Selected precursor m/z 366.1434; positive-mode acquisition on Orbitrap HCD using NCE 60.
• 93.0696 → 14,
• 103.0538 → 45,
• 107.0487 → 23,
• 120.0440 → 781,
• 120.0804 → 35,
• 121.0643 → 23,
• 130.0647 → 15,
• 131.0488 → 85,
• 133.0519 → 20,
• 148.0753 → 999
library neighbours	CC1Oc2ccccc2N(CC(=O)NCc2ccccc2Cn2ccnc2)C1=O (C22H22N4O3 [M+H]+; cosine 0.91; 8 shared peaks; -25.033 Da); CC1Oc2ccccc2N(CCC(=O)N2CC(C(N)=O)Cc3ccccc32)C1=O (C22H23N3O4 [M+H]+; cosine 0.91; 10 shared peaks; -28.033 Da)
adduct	[M+H]+
formula	C20H19N3O4
precursor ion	C20H20N3O4+
smiles	CCOc1ccccc1-c1noc(CN2C(=O)C(C)Oc3ccccc32)n1
name	4-{[3-(2-ETHOXYPHENYL)-1,2,4-OXADIAZOL-5-YL]METHYL}-2-METHYL-3,4-DIHYDRO-2H-1,4-BENZOXAZIN-3-ONE
